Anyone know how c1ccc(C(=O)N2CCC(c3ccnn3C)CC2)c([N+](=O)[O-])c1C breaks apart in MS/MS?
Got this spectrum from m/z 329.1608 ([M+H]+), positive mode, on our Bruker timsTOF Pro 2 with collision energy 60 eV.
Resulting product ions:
109.076	100	C6H9N2+
106.042	11
105.034	10	C7H5O+
65.040	9	C5H5+
82.066	8	C5H8N+
164.035	6	C8H6NO3+
78.047	6
91.055	6	C7H7+
164.119	4	C9H14N3+
83.061	4	C4H7N2+
89.039	4	C7H5+
80.050	4	C5H6N+
Ion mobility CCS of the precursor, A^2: 179.6
